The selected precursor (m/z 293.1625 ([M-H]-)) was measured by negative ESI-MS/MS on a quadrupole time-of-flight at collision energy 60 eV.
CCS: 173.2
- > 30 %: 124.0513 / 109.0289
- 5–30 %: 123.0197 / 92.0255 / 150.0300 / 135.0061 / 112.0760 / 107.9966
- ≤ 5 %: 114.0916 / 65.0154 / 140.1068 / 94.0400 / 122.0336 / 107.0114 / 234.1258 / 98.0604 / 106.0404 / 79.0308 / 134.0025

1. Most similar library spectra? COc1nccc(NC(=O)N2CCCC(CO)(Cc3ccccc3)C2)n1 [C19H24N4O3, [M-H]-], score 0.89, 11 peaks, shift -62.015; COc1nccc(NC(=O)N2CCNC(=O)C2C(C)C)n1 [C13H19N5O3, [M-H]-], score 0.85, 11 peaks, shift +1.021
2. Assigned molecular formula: C14H22N4O3
3. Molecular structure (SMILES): COc1nccc(NC(=O)N2CCC(O)CC(C)(C)C2)n1
